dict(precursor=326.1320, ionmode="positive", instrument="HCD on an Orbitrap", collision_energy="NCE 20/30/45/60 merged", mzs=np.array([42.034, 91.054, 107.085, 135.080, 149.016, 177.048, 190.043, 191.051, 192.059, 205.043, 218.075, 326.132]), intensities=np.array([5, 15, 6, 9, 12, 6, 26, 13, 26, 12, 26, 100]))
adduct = [M+H]+
formula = C18H19N3OS
smiles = Cc1ccccc1OCCSc1nnc(C)n1-c1ccccc1
name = 2-methylphenyl2-[(5-methyl-4-phenyl-4H-1,2,4-triazol-3-yl)thio]ethylether
